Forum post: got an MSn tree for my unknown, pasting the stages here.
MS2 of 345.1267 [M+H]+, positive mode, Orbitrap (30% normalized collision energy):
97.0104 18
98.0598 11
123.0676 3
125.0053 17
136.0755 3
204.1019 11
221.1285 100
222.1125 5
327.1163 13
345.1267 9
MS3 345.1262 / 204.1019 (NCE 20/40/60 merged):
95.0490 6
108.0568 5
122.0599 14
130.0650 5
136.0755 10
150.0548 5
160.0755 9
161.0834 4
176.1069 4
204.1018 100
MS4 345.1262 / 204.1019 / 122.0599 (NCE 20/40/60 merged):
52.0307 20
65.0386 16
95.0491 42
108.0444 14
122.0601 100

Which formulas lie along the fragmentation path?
C18H21N2O3S+, minus C6H7NOS gives C12H14NO2+, minus C5H6O gives C7H8NO+
formula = C18H20N2O3S
smiles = COc1ccc(N2CC(CNC(=O)Cc3cccs3)CC2=O)cc1
